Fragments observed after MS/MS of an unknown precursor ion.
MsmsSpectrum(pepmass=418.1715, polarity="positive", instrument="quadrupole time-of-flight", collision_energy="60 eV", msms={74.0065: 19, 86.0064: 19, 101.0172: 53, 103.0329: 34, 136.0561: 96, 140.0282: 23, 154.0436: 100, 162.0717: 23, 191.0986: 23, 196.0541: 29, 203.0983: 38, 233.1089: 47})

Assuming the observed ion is [M+H]+, M is 418.1715 - 1.0073 = 417.1642 Da.
Accurate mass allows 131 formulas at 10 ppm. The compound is C20H24FN5O2S (+1.8 ppm, 11 rings plus double bonds).
Assigned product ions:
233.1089 C13H14FN2O+, loss of C7H11N3OS
203.0983 C12H12FN2+, loss of C8H13N3O2S
196.0541 C8H10N3OS+, loss of C12H15FN2O
191.0986 C11H12FN2+, loss of C9H13N3O2S
154.0436 C6H8N3S+, loss of C14H17FN2O2
103.0329 C3H7N2S+, loss of C17H18FN3O2
101.0172 C3H5N2S+, loss of C17H20FN3O2
So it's COCCc1nsc(N2CCOCC2c2c(C)nn(-c3ccccc3F)c2C)n1, which fits C20H24FN5O2S.
